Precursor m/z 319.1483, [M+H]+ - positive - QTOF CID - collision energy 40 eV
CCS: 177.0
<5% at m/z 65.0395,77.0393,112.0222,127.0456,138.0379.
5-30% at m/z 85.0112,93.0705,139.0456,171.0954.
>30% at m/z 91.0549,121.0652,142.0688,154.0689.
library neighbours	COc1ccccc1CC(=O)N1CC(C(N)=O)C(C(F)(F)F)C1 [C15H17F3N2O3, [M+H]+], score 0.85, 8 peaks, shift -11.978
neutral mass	318.1402
candidate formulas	C12H25F2O5P (+0.8 ppm), C9H24ClFN6OS (+1.7 ppm), C17H22N2O2S (+2.6 ppm), C14H26N2O2S2 (-8.0 ppm), C10H23FN2O8 (-8.9 ppm); 46 CHNOPSFCl formulas within 10 ppm
formula	C17H22N2O2S
precursor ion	C17H23N2O2S+
fragments	154.0689 C8H12NS+; 142.0688 C7H12NS+; 121.0652 C8H9O+
smiles	COc1ccccc1CC(=O)NCCc1csc(C(C)C)n1
name	2-(2-methoxyphenyl)-N-{2-[2-(propan-2-yl)-1,3-thiazol-4-yl]ethyl}acetamide
